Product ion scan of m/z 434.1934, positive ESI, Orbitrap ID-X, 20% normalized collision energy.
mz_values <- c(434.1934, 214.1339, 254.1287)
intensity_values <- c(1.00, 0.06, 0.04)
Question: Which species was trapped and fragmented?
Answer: [M+H]+
Question: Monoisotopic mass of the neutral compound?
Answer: 433.1862
Question: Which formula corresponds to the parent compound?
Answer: C22H23N7O3
Question: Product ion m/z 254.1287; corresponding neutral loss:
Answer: C7H8N4O2
Question: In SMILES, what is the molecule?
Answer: Cn1c(=O)c2c(ncn2CC(=O)Nc2ccccc2-c2cn3c(n2)CCCC3)n(C)c1=O
